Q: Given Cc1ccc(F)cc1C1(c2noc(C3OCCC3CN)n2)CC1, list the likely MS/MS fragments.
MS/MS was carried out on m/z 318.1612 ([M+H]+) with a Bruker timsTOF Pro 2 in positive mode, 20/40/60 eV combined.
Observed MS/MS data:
MZ           int          ion
109.045      480          C7H6F+
128.071      76
134.053      89           C9H7F+
147.061      118          C10H8F+
148.057      101
149.065      80
149.076      600          C10H10F+
164.088      78
174.072      130
175.079      80
176.074      81           C10H9FN2+
191.098      235          C11H12FN2+
203.099      743          C12H12FN2+
273.139      98           C16H18FN2O+
301.135      238          C17H18FN2O2+
318.162      999          C17H21FN3O2+
Ion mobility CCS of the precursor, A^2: 172.0
